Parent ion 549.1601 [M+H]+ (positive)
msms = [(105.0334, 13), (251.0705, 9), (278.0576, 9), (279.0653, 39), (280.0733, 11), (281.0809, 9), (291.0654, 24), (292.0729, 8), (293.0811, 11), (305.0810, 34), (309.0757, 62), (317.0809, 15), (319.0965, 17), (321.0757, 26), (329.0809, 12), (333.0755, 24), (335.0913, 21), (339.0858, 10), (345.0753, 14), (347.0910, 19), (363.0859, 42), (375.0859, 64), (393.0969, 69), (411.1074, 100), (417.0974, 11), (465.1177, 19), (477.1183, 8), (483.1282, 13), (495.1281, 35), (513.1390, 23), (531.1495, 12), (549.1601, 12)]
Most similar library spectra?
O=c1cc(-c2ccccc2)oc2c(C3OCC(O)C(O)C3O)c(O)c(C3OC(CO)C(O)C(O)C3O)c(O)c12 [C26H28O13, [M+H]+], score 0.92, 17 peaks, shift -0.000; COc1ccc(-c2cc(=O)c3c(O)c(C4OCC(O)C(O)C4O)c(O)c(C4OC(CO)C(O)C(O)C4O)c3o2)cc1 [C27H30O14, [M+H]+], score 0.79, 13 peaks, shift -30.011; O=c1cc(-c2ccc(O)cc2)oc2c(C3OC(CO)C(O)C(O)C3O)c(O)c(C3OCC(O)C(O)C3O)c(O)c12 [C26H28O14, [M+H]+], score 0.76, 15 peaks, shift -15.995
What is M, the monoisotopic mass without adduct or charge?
548.1530
Formulas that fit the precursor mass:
C26H28O13 (-0.3 ppm), C22H26FN8O4PS (+1.6 ppm), C19H31ClF2N4O8S (+1.7 ppm), C29H32ClF2O2PS (+2.0 ppm); 342 CHNOPSFCl formulas within 5 ppm
Empirical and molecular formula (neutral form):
C26H28O13
Anyone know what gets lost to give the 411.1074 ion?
C4H10O5
Any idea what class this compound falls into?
Phenylpropanoids and polyketides / Flavonoids
NP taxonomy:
Shikimates and Phenylpropanoids > Flavonoids > Flavones
Molecule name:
Chrysin 6-C-arabinoside 8-C-glucoside
Translate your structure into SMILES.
OC1C(CO)OC(c2c(O)c(C3OCC(O)C(O)C3O)c(O)c3c(=O)cc(-c4ccccc4)oc23)C(O)C1O
Taxonomic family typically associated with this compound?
Lamiaceae
Instrument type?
Orbitrap ID-X, MSn scans merged into one pseudo-MS2
CE:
stepped or merged NCE 20/30/40/60
